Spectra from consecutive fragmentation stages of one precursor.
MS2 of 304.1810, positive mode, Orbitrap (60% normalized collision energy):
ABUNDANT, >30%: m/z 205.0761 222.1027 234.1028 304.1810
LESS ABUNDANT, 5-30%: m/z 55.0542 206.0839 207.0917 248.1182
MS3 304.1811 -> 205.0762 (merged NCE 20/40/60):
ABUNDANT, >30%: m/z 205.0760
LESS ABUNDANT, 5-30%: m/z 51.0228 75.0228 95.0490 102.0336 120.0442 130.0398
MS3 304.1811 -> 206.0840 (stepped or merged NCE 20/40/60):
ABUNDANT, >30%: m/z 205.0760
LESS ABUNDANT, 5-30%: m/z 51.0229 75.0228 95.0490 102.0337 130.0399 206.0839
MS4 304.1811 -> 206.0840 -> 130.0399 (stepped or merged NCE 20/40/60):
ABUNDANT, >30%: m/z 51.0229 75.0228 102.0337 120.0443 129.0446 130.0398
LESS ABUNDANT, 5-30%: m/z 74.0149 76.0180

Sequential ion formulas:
C20H22N3+ -(C6H13N)-> C14H9N2+
C20H22N3+ -(C6H12N)-> C14H10N2+
Question: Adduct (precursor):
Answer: [M+H]+
Question: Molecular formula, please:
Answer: C20H21N3
Question: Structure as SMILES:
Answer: c1(-c2ccccc2)nc(N2CCCCC2C)c2ccccc2n1
